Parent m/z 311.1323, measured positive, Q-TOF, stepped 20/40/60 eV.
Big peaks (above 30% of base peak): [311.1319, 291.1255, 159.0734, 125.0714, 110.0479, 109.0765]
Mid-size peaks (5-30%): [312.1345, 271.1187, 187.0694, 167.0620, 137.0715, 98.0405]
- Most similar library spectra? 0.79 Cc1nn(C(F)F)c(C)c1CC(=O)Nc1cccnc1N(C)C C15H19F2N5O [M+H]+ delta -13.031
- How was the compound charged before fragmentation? [M+H]+
- Formulas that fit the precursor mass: C14H16F2N4O2 (+2.9 ppm), C13H20F2O6 (+7.2 ppm), C13H18N4O5 (-8.7 ppm); 36 CHNOPSFCl formulas within 10 ppm
- State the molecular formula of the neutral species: C14H16F2N4O2
- Determine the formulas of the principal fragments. 291.1255 C14H16FN4O2+; 271.1187 C14H15N4O2+; 187.0694 C8H9F2N2O+; 159.0734 C7H9F2N2+; 137.0715 C7H9N2O+; 125.0714 C6H9N2O+; 110.0479 C5H6N2O+; 109.0765 C6H9N2+
- What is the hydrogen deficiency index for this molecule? 8
- Key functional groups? amide, methoxy, pyridine, pyrazole
- Molecular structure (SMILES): COc1cccnc1NC(=O)Cc1c(C)nn(C(F)F)c1C
